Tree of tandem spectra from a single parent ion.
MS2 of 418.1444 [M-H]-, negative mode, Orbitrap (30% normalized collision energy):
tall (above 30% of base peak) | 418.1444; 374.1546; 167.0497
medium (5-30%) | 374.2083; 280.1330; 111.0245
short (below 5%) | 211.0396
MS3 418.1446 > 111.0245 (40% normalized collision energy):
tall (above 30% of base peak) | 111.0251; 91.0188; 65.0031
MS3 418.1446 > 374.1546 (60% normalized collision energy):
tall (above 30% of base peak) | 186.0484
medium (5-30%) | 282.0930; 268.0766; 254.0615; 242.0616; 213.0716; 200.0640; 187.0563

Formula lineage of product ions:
C25H21FNO4- -(CO2)-> C24H21FNO2-
1. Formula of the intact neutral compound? C25H22FNO4
2. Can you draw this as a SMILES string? O=C(O)c1ccc(CN(CC2CC2)C(=O)c2ccc(Oc3ccccc3F)cc2)cc1
